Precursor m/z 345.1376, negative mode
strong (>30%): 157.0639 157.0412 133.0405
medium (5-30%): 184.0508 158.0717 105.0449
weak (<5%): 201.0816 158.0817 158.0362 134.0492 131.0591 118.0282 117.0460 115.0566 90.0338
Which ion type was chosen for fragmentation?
[M-H]-
Neutral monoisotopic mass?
346.1430
Top-ranked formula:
C20H18N4O2
Enter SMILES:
NC(=O)c1ccn(-c2ccc(NC(=O)C3CCc4ccccc43)cc2)n1
Which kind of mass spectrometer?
Bruker timsTOF Pro 2
Which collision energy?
60 eV
Collision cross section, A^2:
194.3
